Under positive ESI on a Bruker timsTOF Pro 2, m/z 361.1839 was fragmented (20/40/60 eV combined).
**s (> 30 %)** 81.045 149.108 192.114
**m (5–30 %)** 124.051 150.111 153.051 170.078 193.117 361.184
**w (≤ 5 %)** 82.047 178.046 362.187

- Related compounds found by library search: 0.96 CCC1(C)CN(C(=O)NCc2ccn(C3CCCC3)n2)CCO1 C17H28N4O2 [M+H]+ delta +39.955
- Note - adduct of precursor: [M+H]+
- Formulas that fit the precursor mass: C19H22F2N4O (+1.3 ppm), C14H22F6N4 (+4.9 ppm), C18H24N4O4 (-8.7 ppm); 62 CHNOPSFCl formulas within 10 ppm
- Provide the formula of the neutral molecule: C19H22F2N4O
- Which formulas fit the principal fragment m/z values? 192.114 C10H14N3O+, 149.108 C9H13N2+, 81.045 C4H5N2+
- Translate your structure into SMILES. O=C(NCc1ccn(C2CCCC2)n1)N1CCc2c(F)cc(F)cc2C1
